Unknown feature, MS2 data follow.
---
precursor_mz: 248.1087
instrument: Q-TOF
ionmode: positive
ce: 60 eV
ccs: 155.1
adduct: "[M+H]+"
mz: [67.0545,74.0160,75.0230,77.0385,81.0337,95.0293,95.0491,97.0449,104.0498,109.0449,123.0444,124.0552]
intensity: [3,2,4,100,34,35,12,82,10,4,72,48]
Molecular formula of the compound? C14H14FNO2
Putative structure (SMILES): Cc1ccc(NC(=O)c2cc(C)oc2C)c(F)c1
What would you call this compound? N-(2-fluoro-4-methylphenyl)-2,5-dimethylfuran-3-carboxamide
